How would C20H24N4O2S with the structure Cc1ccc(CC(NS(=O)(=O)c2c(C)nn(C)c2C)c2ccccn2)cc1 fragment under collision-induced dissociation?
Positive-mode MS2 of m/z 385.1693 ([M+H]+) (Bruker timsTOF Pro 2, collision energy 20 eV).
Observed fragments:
strong (>30%): 275.086 196.113
medium (5-30%): 385.170 111.092 277.083
weak (<5%): 105.070
CCS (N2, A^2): 184.8
